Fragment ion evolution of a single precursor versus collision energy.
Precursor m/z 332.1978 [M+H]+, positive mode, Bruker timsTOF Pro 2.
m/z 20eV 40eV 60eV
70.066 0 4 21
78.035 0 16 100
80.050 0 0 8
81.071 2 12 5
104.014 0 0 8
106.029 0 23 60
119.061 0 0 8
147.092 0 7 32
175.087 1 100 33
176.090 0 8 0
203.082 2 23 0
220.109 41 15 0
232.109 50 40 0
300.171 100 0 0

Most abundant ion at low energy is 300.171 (C17H22N3O2+); at high energy it is 78.035 (C5H4N+).
Question: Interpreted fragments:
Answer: 300.171 C17H22N3O2+; 232.109 C12H14N3O2+; 220.109 C11H14N3O2+; 203.082 C11H11N2O2+; 175.087 C10H11N2O+; 147.092 C9H11N2+; 106.029 C6H4NO+; 81.071 C6H9+
Question: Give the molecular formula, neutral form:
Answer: C18H25N3O3
Question: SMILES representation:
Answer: COC1(C)CCN(C(=O)c2cccc(C(=O)N3CCCC3)n2)CC1
